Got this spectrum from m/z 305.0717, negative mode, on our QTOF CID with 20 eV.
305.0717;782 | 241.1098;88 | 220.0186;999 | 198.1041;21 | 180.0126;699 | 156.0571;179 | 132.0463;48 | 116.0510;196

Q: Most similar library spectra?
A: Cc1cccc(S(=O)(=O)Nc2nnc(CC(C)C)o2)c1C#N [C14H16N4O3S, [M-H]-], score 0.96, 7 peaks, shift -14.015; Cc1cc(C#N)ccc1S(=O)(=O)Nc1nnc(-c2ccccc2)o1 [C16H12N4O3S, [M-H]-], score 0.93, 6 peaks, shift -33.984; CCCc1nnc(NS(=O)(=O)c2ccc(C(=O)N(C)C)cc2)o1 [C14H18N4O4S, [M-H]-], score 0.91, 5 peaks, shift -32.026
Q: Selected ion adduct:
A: [M-H]-
Q: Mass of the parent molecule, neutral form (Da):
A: 306.0787
Q: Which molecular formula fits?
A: C13H14N4O3S
Q: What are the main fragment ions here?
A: 220.0186 C9H6N3O2S-; 180.0126 C8H6NO2S-; 116.0510 C8H6N-
Q: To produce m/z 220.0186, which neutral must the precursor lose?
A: C4H7NO
Q: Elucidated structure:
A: CCCc1nnc(NS(=O)(=O)c2cccc(C)c2C#N)o1
